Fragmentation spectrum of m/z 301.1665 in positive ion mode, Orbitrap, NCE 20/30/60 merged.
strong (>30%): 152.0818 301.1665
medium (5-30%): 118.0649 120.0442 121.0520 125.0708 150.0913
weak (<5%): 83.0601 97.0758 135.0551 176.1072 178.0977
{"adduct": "[M+H]+", "neutral_mass": "300.1586", "precursor_ion": "C16H21N4O2+", "fragments": "152.0818 C7H10N3O+, 150.0913 C9H12NO+, 120.0442 C7H6NO+", "formula": "C16H20N4O2", "rdbe": "9", "groups": "methoxy, aniline nitrogen, benzene ring, piperazine", "smiles": "COc1ccccc1N1CCN(c2nccn(C)c2=O)CC1"}
